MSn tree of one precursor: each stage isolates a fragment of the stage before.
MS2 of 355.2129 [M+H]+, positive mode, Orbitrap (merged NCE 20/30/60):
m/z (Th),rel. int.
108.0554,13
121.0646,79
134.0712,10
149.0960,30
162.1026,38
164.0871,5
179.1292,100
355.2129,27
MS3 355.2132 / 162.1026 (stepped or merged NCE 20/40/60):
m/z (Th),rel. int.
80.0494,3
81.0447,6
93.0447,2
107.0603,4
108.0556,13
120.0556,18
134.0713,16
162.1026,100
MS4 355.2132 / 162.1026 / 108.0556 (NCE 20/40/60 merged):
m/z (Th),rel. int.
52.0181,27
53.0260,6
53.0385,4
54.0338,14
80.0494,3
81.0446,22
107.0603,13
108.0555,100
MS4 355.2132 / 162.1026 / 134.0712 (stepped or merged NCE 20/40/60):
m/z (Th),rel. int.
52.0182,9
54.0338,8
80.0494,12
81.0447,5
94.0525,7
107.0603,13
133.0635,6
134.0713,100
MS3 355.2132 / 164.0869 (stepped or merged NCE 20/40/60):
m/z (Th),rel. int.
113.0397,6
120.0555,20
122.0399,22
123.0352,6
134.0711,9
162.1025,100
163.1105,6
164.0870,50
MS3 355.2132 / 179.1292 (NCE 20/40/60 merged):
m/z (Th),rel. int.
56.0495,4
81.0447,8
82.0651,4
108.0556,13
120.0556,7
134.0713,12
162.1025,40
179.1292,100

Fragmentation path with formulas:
C20H27N4O2+, minus C11H15NO2 gives C9H12N3+, minus C4H6 gives C5H6N3+
C20H27N4O2+, minus C11H15NO2 gives C9H12N3+, minus C2H4 gives C7H8N3+
C20H27N4O2+, minus C11H12O2 gives C9H15N4+
{"formula": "C20H26N4O2", "smiles": "CCC(C(=O)NC1CCCN(c2cccnn2)C1)c1ccc(OC)cc1"}
